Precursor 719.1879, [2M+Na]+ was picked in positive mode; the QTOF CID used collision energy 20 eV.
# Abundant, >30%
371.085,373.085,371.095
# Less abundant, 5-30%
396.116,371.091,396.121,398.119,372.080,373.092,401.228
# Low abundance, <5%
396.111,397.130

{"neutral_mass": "348.0989", "precursor_ion": "C32H34Cl2N8NaO6+", "formula": "C16H17ClN4O3", "rdbe": "10", "name": "N-(4-chlorophenyl)-4-[(1-methyl-6-oxo-1,6-dihydropyridazin-3-yl)formamido]butanamide", "smiles": "Cn1nc(C(=O)NCCCC(=O)Nc2ccc(Cl)cc2)ccc1=O"}
